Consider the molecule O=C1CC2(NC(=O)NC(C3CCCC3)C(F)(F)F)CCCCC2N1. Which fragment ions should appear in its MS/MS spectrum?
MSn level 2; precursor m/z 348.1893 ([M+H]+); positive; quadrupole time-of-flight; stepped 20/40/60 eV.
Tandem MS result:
>30%: [138.092]
5-30%: [121.065 95.086]
<5%: [155.118 93.070 348.190 181.098]
Collision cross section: 184.5
